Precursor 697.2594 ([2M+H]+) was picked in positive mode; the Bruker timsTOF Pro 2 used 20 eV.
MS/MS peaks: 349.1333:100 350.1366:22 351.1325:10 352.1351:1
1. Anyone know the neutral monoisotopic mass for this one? 348.1256
2. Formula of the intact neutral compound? C16H20N4O3S
